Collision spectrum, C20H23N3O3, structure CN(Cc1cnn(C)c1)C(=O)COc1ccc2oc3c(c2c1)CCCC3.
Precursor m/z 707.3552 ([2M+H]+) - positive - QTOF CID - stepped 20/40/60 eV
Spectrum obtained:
95.061 52 C5H7N2+
201.091 29 C13H13O2+
215.107 2
229.087 12 C14H13O3+
244.133 4 C15H18NO2+
272.128 44 C16H18NO3+
354.182 100 C20H24N3O3+
